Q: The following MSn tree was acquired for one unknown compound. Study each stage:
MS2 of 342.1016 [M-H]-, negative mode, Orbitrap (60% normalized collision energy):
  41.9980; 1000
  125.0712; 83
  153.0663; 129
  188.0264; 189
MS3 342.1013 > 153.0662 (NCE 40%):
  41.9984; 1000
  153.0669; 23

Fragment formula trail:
C18H17ClN3O2- -(C11H8ClN)-> C7H9N2O2-
FORMULA: C18H18ClN3O2
SMILES: N(CC(=O)NCC1CC1)C(=O)c1cncc(-c2ccc(Cl)cc2)c1
